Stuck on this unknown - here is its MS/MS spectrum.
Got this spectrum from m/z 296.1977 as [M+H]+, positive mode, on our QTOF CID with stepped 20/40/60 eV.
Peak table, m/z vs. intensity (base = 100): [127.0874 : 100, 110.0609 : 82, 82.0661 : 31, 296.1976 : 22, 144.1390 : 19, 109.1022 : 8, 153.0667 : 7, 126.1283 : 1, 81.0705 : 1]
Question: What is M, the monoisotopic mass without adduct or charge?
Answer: 295.1896
Question: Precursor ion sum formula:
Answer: C15H26N3O3+
Question: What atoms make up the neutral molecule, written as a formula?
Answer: C15H25N3O3
Question: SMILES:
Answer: CCc1nc(CNC(=O)NCC2CCCC(C)(C)O2)co1
